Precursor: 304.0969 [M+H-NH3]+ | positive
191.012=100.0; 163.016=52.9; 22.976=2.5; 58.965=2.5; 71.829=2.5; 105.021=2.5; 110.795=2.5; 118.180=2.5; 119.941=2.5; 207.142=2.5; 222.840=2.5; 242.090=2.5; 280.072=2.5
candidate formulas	C14H19F3N2OS (-2.6 ppm), C8H19ClF2N6O3 (-4.2 ppm), C14H16F4N2O2 (+4.3 ppm), C11H23ClF2N2O2S (+7.8 ppm); 60 CHNOPSFCl formulas within 10 ppm
formula	C14H16F4N2O2
fragments	191.012 C8H3F4O+; 163.016 C7H3F4+
groups	amide; benzene ring; trifluoromethyl; aryl fluoride
smiles	CC(C)(C)C(NC(=O)c1ccc(F)c(C(F)(F)F)c1)C(N)=O
instrument	Bruker timsTOF Pro 2
collision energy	40 eV
ccs	170.2
